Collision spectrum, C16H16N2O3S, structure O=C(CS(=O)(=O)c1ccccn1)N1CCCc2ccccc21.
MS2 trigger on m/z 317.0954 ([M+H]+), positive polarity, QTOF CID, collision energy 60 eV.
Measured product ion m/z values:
78.0340 (100, C5H4N+), 91.0546 (2, C7H7+), 92.0496 (3, C6H6N+), 106.0655 (23, C7H8N+), 115.0530 (2, C9H7+), 117.0578 (3, C8H7N+), 118.0655 (7, C8H8N+), 132.0812 (12, C9H10N+), 134.0964 (3, C9H12N+), 146.0600 (4, C9H8NO+), 174.0914 (11, C11H12NO+)
